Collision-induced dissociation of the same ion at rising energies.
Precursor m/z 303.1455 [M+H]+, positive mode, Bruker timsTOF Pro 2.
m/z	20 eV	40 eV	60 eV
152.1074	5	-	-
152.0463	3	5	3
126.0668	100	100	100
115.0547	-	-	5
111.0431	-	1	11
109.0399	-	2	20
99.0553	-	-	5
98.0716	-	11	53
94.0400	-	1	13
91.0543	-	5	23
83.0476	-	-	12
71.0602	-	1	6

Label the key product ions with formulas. 126.0668 C5H8N3O+; 109.0399 C5H5N2O+; 98.0716 C4H8N3+; 94.0400 C4H4N3+; 91.0543 C7H7+
Give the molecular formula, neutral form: C15H18N4O3
Molecular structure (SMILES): Cn1ccnc(NC(=O)NC(CO)Cc2ccccc2)c1=O
